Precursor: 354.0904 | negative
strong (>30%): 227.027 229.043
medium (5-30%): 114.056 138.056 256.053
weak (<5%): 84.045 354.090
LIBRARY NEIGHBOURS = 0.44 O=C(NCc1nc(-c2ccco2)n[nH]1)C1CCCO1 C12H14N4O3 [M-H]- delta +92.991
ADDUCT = [M-H]-
FORMULA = C20H18ClNO3
FRAGMENTS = 256.053 C15H11ClNO-, 229.043 C14H10ClO-, 227.027 C14H8ClO-, 114.056 C5H8NO2-
SMILES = O=C(NCc1oc2ccc(Cl)cc2c1-c1ccccc1)C1CCOC1
INSTRUMENT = Bruker timsTOF Pro 2
COLLISION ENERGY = 40 eV
CCS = 189.5
